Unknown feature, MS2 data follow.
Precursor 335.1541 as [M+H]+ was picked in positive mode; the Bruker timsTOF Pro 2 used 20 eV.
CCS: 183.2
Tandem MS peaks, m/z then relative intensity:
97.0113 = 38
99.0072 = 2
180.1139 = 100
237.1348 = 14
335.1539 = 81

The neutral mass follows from [M+H]+ as 335.1541 - 1.0073 = 334.1468 Da.
53 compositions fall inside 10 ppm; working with C16H22N4O2S (+1.4 ppm; RDBE 8).
Here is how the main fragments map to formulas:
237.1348 C11H17N4O2+, loss of C5H6S
180.1139 C9H14N3O+, loss of C7H9NOS
97.0113 C5H5S+, loss of C11H18N4O2
Compound: Cc1noc(C2CCN(CC(=O)N(C)Cc3cccs3)CC2)n1; Formula: C16H22N4O2S
